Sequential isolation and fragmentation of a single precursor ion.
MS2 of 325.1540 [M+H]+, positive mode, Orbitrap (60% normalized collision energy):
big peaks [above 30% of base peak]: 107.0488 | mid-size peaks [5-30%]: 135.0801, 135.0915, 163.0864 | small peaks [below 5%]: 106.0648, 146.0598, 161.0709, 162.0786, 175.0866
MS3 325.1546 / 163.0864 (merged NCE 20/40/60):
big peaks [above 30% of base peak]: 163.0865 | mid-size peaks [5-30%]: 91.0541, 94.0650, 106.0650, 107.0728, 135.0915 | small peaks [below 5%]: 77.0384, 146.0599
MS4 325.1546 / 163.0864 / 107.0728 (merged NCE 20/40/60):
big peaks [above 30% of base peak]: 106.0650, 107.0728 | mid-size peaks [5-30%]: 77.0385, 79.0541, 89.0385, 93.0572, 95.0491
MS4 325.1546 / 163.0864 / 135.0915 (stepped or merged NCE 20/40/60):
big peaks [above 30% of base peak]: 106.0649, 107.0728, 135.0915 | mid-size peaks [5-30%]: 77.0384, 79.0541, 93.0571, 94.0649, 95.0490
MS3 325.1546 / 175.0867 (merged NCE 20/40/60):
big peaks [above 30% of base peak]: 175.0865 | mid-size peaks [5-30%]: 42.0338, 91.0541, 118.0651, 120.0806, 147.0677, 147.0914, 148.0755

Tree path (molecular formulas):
C19H21N2O3+, minus C10H10O2 gives C9H11N2O+, minus C2H2NO gives C7H9N+
C19H21N2O3+, minus C10H10O2 gives C9H11N2O+, minus CO gives C8H11N2+
C19H21N2O3+, minus C9H10O2 gives C10H11N2O+
formula: C19H20N2O3
smiles: O=C(Cc1ccc(OCC)cc1)Nc1ccc2c(c1)CC(=O)N2C
